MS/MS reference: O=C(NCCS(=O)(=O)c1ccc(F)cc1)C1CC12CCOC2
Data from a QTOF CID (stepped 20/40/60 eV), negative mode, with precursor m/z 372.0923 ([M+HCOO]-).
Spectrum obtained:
high, 30-100% at m/z 158.9920, 326.0877.
mid, 5-30% at m/z 95.0308, 173.0069.
low, 0-5% at m/z 78.9864, 140.0709.
Ion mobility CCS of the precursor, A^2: 178.1
